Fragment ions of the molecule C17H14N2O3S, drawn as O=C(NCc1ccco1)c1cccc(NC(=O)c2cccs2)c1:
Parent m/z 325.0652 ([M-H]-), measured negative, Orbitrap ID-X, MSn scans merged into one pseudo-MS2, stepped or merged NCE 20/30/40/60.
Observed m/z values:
**DOMINANT, above 30% of base peak** 41.9983 [CNO-] 82.9954 [C4H3S-] 161.0356 [C8H5N2O2-] 241.0614 [C13H9N2O3-] 325.0647 [C17H13N2O3S-]
**INTERMEDIATE, 5-30%** 92.0505 [C6H6N-] 118.0299 [C7H4NO-]
**MINOR, below 5%** 67.0188 [C4H3O-] 94.0298 [C5H4NO-]
